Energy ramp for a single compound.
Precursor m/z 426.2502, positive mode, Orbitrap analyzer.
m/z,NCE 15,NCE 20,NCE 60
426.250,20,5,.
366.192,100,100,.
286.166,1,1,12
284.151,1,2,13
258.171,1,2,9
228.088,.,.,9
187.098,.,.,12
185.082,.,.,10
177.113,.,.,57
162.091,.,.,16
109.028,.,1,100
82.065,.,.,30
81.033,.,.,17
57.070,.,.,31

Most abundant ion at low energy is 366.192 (C20H24N5O2+); at high energy it is 109.028 (C6H5O2+).
Adduct	[M+H]+
Fragments	366.192 C20H24N5O2+; 286.166 C15H20N5O+; 284.151 C15H18N5O+; 187.098 C10H11N4+; 185.082 C10H9N4+; 177.113 C9H13N4+; 162.091 C10H12NO+; 109.028 C6H5O2+
Formula	C23H31N5O3
Smiles	CC(C)OCc1ccc(C(=O)N2CCC(c3nnc4ccc(C(C)(C)C)nn34)CC2)o1
